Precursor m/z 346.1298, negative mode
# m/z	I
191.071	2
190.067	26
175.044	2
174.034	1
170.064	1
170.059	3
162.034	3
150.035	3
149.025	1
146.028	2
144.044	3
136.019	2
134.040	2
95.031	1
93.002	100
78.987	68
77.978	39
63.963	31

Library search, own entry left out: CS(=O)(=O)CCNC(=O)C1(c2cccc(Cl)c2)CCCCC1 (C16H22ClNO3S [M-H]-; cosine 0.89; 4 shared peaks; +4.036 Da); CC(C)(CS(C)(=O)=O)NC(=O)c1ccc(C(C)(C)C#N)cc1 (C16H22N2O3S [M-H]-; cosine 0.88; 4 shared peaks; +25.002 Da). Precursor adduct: [M-H]-. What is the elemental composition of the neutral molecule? C16H23F2NO3S. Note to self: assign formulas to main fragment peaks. 93.002 C2H5O2S-, 78.987 CH3O2S-, 77.978 CH2O2S-. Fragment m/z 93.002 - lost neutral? C14H17F2NO. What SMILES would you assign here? CC(C)(C)C(NC(=O)CCCS(C)(=O)=O)c1ccc(F)cc1F. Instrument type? Bruker timsTOF Pro 2. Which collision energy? 60 eV. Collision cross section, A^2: 178.3.
